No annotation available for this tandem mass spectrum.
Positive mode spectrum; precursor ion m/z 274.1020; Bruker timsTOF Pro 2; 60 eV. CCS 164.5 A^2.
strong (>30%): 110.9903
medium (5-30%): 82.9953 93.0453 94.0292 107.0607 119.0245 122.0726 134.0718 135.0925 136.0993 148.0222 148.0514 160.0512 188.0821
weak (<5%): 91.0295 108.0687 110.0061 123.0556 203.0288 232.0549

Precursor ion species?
[M+H]+
What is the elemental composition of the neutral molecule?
C14H15N3OS
Resolved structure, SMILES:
O=C(Nc1ccc(N2CCCC2)nc1)c1cccs1
Which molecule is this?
N-[6-(pyrrolidin-1-yl)pyridin-3-yl]thiophene-2-carboxamide
